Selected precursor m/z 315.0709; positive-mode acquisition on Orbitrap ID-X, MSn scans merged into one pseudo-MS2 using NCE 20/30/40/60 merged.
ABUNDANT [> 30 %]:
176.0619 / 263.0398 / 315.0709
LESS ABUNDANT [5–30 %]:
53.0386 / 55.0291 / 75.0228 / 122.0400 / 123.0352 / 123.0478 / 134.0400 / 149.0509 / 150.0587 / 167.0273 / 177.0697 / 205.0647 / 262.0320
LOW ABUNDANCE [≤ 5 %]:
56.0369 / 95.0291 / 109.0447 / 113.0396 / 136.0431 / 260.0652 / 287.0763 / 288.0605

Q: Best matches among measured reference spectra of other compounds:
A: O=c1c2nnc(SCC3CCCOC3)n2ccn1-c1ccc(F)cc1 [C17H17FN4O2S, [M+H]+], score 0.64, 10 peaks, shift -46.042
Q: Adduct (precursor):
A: [M+H]+
Q: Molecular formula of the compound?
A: C15H11FN4OS
Q: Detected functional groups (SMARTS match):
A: thioether, benzene ring, aryl fluoride, alkyne
Q: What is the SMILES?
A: CC#CCSc1nnc2c(=O)n(-c3ccc(F)cc3)ccn12
Q: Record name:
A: 3-(but-2-yn-1-ylsulfanyl)-7-(4-fluorophenyl)-7H,8H-[1,2,4]triazolo[4,3-a]pyrazin-8-one
